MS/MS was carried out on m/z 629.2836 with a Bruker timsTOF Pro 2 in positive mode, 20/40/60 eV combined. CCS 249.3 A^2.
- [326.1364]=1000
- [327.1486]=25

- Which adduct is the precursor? [2M+Na]+
- Monoisotopic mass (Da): 303.1471
- What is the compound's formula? C17H21NO4
